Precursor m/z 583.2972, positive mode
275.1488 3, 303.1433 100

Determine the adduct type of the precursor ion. [2M+Na]+. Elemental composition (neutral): C13H20N4O3. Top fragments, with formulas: 303.1433 C13H20N4NaO3+. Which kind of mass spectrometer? Bruker timsTOF Pro 2. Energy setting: 40 eV. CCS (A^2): 242.9.
